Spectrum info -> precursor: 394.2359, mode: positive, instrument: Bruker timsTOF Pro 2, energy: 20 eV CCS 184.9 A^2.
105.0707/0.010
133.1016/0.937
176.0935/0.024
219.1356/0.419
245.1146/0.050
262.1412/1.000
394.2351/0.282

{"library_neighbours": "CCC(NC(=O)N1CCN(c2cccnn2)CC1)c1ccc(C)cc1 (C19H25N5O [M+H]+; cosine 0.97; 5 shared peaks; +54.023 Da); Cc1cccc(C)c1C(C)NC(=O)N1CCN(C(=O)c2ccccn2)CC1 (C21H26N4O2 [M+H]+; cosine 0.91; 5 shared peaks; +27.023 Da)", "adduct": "[M+H]+", "formula": "C21H27N7O", "fragments": "262.1412 C11H16N7O+, 219.1356 C10H15N6+, 133.1016 C10H13+", "smiles": "Cc1cc(C)cc(C(C)NC(=O)N2CCN(c3ncnc4c3cnn4C)CC2)c1", "name": "N-[1-(3,5-dimethylphenyl)ethyl]-4-{1-methyl-1H-pyrazolo[3,4-d]pyrimidin-4-yl}piperazine-1-carboxamide"}
